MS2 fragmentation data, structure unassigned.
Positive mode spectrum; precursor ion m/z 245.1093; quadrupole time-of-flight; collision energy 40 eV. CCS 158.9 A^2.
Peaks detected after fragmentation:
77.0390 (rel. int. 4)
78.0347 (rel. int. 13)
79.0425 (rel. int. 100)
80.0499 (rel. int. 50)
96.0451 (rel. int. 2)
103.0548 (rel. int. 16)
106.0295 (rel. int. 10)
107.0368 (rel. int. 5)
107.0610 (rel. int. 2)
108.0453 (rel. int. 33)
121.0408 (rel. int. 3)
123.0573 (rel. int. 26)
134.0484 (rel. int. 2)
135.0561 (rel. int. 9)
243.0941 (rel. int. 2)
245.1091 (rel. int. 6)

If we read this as [M+H]+, the neutral should be 245.1093 - 1.0073 = 244.1020 Da.
Formula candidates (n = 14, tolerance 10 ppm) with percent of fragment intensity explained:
C11H14F2N2O2 -1.3 ppm, 100%
C14H13FN2O +3.4 ppm, 100%
C7H10F2N8 +9.7 ppm, 89%
Coverage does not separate C14H13FN2O from C11H14F2N2O2; the formula is C14H13FN2O (+3.4 ppm, RDBE 9).
Interpretation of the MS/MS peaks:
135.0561 C7H7N2O+, loss of C7H7F
123.0573 C6H7N2O+, loss of C8H7F
121.0408 C6H5N2O+, loss of C8H9F
108.0453 C6H6NO+, loss of C8H8FN
107.0368 C6H5NO+, loss of C8H9FN
106.0295 C6H4NO+, loss of C8H10FN
80.0499 C5H6N+, loss of C9H8FNO
77.0390 C6H5+, loss of C8H9FN2O; phenyl
Likely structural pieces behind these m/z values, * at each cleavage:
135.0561 *CNC(=O)c1cccnc1
123.0573 *NC(=O)c1cccnc1
121.0408 *NC(=O)c1cccnc1
108.0453 *C(=O)c1cccnc1
Correct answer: O=C(NCCc1cccc(F)c1)c1cccnc1 with formula C14H13FN2O
